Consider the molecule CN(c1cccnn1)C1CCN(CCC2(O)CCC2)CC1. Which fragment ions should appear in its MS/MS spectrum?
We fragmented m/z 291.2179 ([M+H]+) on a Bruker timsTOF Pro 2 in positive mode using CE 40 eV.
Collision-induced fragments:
strong (30-100%)	84.0810 [C5H10N+] 96.0813 [C6H10N+] 112.1126 [C7H14N+] 114.0919 [C6H12NO+] 182.1542 [C11H20NO+]
medium (5-30%)	71.0495 [C4H7O+] 81.0697 [C6H9+] 122.0716 [C6H8N3+] 154.1233 [C9H16NO+] 162.1030 [C9H12N3+] 176.1188 [C10H14N3+] 180.1386 [C11H18NO+]
